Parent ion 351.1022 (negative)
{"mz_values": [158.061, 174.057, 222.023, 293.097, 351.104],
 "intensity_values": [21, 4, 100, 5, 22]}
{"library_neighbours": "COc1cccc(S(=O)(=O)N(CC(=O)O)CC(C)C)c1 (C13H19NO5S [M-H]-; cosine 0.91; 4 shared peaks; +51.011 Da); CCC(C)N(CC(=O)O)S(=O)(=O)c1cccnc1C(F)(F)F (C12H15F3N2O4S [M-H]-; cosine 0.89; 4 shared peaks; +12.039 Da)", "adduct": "[M-H]-", "neutral_mass": "352.1093", "candidate_formulas": "C12H16F4N6S (+0.4 ppm), C16H20N2O5S (+0.5 ppm), C11H15F3N6O4 (-3.4 ppm), C17H22ClN2O2P (-3.6 ppm), C11H18F2N6O3S (-9.8 ppm); 103 CHNOPSFCl formulas within 10 ppm", "formula": "C16H20N2O5S", "groups": "carboxylic acid; methoxy; sulfonamide; benzene ring; pyridine", "smiles": "CCC(C)N(CC(=O)O)S(=O)(=O)c1ccc(OC)c2cccnc12", "name": "2-[N-(butan-2-yl)-5-methoxyquinoline-8-sulfonamido]acetic acid", "instrument": "Bruker timsTOF Pro 2", "collision_energy": "20 eV", "ccs": "183.5"}
